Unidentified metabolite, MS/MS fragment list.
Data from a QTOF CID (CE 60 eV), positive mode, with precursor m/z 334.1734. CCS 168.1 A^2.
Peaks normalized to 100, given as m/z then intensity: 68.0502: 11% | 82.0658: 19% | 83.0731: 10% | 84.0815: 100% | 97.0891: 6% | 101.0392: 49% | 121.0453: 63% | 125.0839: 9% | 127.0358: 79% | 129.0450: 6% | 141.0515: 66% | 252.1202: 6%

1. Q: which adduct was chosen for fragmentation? [M+H]+
2. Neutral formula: C18H21F2N3O
3. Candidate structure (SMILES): Cc1nccn1CC1CCCN1C(=O)CCc1cc(F)ccc1F
